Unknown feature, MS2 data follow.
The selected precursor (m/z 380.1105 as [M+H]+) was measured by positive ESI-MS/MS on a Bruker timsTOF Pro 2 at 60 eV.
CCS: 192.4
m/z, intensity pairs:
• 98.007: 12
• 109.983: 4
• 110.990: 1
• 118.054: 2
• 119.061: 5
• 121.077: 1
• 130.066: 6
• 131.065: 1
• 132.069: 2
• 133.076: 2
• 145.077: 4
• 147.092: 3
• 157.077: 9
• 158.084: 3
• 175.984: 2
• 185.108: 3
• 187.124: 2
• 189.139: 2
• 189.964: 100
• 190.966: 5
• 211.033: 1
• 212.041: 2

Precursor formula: C17H22N3O3S2+. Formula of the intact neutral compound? C17H21N3O3S2. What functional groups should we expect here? amide, aniline nitrogen, sulfonamide, benzene ring, thiophene. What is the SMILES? NS(=O)(=O)c1cc(C(=O)Nc2ccccc2N2CCCCCC2)cs1.
